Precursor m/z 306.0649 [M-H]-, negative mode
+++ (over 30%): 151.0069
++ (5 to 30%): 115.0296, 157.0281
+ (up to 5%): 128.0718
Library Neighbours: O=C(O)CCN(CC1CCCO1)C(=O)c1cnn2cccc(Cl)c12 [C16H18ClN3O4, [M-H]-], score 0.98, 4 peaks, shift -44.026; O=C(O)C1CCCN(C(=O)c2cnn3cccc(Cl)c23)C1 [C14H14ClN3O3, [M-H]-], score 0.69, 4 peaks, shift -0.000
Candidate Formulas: C14H14ClN3O3 (-0.6 ppm), C11H15ClFN3O4 (-4.3 ppm), C7H16F2N3O6P (-7.5 ppm), C10H10ClN9O (+8.1 ppm); 59 CHNOPSFCl formulas within 10 ppm
Formula: C14H14ClN3O3
Name: 2-(1-{4-chloropyrazolo[1,5-a]pyridine-3-carbonyl}pyrrolidin-2-yl)acetic acid
Smiles: O=C(O)CC1CCCN1C(=O)c1cnn2cccc(Cl)c12
Instrument: Bruker timsTOF Pro 2
Collision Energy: 40 eV
Ccs: 171.4
